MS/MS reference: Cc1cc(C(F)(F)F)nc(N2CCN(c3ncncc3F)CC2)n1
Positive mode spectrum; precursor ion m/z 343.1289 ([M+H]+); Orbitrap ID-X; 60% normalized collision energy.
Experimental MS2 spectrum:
strong (>30%): 230.090 [C10H11F3N3+]
medium (5-30%): 179.042 113.051 140.062 [C6H7FN3+] 204.074 [C8H9F3N3+] 231.085 [C9H10F3N4+]
weak (<5%): 215.066 190.058 [C7H7F3N3+] 213.063 [C10H8F3N2+] 201.063 [C9H8F3N2+] 120.055 [C6H6N3+] 96.044
